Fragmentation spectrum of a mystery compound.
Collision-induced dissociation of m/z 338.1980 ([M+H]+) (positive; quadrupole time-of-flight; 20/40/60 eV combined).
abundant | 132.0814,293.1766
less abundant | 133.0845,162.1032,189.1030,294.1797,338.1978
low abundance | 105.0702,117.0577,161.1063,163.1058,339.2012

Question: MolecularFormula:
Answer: C19H23N5O
Question: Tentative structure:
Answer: N1(Cc2nnc(C3CC3)n2C2CC2)CCc2ccccc2C1C(N)=O
